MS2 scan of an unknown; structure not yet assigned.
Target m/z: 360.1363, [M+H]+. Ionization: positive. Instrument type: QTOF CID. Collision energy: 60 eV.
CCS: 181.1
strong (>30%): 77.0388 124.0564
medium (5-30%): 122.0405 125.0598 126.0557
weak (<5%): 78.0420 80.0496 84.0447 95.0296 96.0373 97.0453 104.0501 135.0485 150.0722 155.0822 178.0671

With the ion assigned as [M+H]+, the free molecule has mass 360.1363 - 1.0073 = 359.1290.
Accurate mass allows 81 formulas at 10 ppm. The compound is C18H18FN3O4 (+2.5 ppm, 11 rings plus double bonds).
Key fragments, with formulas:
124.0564 C7H7FN+, loss of C11H12N2O4
122.0405 C7H5FN+, loss of C11H14N2O4
97.0453 C6H6F+, loss of C12H13N3O4
77.0388 C6H5+, loss of C12H14FN3O4; phenyl
Fragmentation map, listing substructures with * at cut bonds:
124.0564 *CN(*)c1ccccc1F
122.0405 *CN(*)c1ccccc1F
97.0453 *c1ccccc1F
77.0388 *c1ccccc1*
Verdict: c1ccc(F)c(N2CC(C(=O)N3CC(c4cc(CO)on4)C3)CC2=O)c1 (formula C18H18FN3O4).
